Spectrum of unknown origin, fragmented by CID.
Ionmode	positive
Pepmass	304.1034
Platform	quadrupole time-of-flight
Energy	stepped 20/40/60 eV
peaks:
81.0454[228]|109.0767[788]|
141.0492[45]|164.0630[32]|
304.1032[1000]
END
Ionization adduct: [M+H]+
Provide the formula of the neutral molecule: C14H14FN5S
Structural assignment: CCn1ccnc1CSc1nnc(-c2ccccc2F)[nH]1
Compound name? 3-{[(1-ethyl-1H-imidazol-2-yl)methyl]sulfanyl}-5-(2-fluorophenyl)-4H-1,2,4-triazole
